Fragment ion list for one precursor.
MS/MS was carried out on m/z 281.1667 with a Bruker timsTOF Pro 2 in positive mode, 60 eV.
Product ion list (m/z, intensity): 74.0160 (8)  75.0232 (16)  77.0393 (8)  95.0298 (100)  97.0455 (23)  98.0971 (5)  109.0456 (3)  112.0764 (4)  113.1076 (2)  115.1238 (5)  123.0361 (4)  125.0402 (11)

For [M+H]+ the neutral molecule weighs 281.1667 - 1.0073 = 280.1594.
For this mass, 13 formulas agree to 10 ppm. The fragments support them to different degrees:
C15H21FN2O2 +2.6 ppm, 99%
C15H24N2OS -5.4 ppm, 24%
C18H20N2O +6.6 ppm, 24%
Result: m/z 95.0298 explained (C6H4F+, C15H21FN2O2); not explained (C18H20N2O).
C15H21FN2O2 was retained as the molecular formula: +2.6 ppm, RDBE 6, best fragment agreement.
Interpretation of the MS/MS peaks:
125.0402 C7H6FO+, loss of C8H16N2O
98.0971 C6H12N+, loss of C9H10FNO2
97.0455 C6H6F+, loss of C9H16N2O2
95.0298 C6H4F+, loss of C9H18N2O2
75.0232 C6H3+, loss of C9H19FN2O2
Cleavage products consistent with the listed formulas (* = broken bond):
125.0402 *COc1ccc(F)cc1
98.0971 *CC(C)NC(C)C*
97.0455 *c1ccc(F)cc1
95.0298 *c1ccc(F)cc1
The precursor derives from 1-(3,5-dimethylpiperazin-1-yl)-3-(4-fluorophenoxy)propan-1-one (C15H21FN2O2), SMILES CC1CN(C(=O)CCOc2ccc(F)cc2)CC(C)N1.
